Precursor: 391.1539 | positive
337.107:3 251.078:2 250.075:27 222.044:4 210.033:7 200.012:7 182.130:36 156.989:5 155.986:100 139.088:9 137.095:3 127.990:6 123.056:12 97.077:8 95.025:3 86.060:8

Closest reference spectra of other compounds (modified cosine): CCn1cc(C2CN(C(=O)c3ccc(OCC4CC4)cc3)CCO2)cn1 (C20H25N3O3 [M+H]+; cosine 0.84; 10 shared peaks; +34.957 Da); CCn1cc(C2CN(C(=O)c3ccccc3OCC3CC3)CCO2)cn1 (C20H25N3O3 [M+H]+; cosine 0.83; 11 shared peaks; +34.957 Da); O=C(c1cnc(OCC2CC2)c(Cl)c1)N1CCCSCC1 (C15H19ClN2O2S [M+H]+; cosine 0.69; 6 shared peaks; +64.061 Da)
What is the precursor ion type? [M+H]+
Candidate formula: C19H23ClN4O3
Proposed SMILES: CCn1cc(C2CN(C(=O)c3cnc(OCC4CC4)c(Cl)c3)CCO2)cn1
MS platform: Bruker timsTOF Pro 2
Collision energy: 40 eV
Collision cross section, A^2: 204.5
